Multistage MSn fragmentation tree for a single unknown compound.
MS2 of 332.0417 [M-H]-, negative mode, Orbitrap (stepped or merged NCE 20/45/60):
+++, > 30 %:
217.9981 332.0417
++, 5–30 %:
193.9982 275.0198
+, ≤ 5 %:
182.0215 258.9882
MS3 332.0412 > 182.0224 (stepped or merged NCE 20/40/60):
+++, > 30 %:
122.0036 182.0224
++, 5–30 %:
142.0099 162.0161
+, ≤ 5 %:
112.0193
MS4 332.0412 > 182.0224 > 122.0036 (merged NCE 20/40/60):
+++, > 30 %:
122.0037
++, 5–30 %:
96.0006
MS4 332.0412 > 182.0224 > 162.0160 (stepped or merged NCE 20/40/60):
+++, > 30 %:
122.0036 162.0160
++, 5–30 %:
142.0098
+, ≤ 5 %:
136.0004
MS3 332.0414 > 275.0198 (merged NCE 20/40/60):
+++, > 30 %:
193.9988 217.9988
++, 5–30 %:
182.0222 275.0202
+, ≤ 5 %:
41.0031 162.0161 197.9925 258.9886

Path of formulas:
C13H10ClF3N3O2- -(C2H3NO)-> C11H7ClF3N2O-
1. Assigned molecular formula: C13H11ClF3N3O2
2. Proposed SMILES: Cn1c(Nc2ccc(Cl)c(C(F)(F)F)c2)cc(=O)n(C)c1=O
